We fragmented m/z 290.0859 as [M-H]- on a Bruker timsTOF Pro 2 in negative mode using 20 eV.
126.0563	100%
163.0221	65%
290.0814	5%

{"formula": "C15H17NO3S", "rdbe": "8", "groups": "amide, alcohol, furan, thiophene", "smiles": "Cc1ccc(-c2ccc(C(=O)NCC3(CO)CC3)s2)o1"}
